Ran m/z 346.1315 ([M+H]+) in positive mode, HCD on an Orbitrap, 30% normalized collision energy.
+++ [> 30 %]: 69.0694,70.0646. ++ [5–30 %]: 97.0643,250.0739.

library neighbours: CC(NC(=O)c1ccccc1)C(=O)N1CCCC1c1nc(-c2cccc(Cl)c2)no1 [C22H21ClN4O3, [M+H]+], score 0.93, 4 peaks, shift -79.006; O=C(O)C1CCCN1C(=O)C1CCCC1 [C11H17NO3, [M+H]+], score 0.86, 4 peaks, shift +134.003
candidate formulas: C18H20ClN3O2 (-0.5 ppm), C13H21Cl2N7 (+2.0 ppm), C12H20F4N3O2P (+3.8 ppm), C11H17ClFN9O (+3.9 ppm); 28 CHNOPSFCl formulas within 5 ppm
formula: C18H20ClN3O2
precursor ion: C18H21ClN3O2+
fragments: 97.0643 C6H9O+; 70.0646 C4H8N+; 69.0694 C5H9+
groups: amide, benzene ring, pyrrolidine, aryl chloride
smiles: O=C(C1CCCC1)N1CCCC1c1nc(-c2cccc(Cl)c2)no1
name: 3-(3-CHLOROPHENYL)-5-(1-CYCLOPENTANECARBONYLPYRROLIDIN-2-YL)-1,2,4-OXADIAZOLE
